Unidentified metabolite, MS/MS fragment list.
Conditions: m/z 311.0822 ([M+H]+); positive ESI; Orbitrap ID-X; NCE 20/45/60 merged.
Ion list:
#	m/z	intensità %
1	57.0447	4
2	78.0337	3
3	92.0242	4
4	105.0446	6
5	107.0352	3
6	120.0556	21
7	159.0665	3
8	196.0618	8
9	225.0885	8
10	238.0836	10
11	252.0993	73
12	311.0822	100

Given [M+H]+, one obtains M = 311.0822 - 1.0073 = 310.0749 Da.
At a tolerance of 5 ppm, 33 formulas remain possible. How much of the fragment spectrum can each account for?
C13H10N8S 0.0 ppm, 100%
C9H15FN4O5S +0.7 ppm, 98%
C15H13F3N2S -0.7 ppm, 73%
C10H19N2O5PS -1.0 ppm, 73%
Final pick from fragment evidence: C13H10N8S, at 0.0 ppm, RDBE 13.
Working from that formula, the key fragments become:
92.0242 C4H2N3+, loss of C9H9N5S
78.0337 C5H4N+, loss of C8H7N7S
Matched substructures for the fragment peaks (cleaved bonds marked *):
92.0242 *c1ncc(*)c(N)n1
78.0337 *c1ccncc1
The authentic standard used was 4-amino-2-{[4-methyl-5-(4-pyridinyl)-4H-1,2,4-triazol-3-yl]sulfanyl}-5-pyrimidinecarbonitrile, C13H10N8S, SMILES c1(N)nc(Sc2nnc(-c3ccncc3)n2C)ncc1C#N.
